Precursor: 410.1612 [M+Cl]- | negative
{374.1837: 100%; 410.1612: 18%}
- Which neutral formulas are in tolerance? C14H32F2N3O2PS (-0.8 ppm), C16H30N3O5P (-1.4 ppm), C18H31ClFN3S (+1.8 ppm), C16H30FN5S2 (-2.3 ppm), C18H25N5O4 (+3.1 ppm); 28 CHNOPSFCl formulas within 5 ppm
- What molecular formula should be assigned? C18H25N5O4
- SMILES: COc1cc(C(=O)NCc2nnnn2C2CCCCC2)cc(OC)c1OC
- Instrument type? Orbitrap ID-X
- Energy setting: NCE 20
